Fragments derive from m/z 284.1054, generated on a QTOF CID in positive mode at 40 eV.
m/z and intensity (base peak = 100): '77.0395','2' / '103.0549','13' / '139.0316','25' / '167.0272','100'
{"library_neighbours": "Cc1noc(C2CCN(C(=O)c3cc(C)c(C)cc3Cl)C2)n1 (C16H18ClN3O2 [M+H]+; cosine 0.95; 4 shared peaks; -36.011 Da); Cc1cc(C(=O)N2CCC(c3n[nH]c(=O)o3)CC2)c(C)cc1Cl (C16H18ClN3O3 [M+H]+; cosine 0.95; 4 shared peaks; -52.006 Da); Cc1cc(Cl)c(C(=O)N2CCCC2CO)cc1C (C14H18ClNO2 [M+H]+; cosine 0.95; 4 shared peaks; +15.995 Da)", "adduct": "[M+H]+", "formula": "C14H18ClNO3", "diagnostic_ions": "77.0395 = phenyl", "smiles": "Cc1cc(Cl)c(C(=O)NC(C)C(C)C(=O)O)cc1C"}
